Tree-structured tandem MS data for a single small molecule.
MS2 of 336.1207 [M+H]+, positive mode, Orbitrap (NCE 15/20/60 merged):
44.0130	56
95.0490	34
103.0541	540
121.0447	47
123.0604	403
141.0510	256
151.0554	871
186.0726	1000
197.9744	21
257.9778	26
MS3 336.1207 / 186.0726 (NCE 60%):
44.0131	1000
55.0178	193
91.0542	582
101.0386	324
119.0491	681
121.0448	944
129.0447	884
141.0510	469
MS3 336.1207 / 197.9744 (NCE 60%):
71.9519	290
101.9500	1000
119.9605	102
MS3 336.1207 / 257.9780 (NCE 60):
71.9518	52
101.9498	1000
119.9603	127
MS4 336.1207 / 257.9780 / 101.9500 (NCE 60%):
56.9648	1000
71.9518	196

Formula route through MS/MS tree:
C18H17F3NO2+, minus C9H7FO gives C9H10F2NO+
formula	C18H16F3NO2
smiles	O1CCC(NC(=O)C(C)c2c(F)cccc2F)c2cccc(F)c21
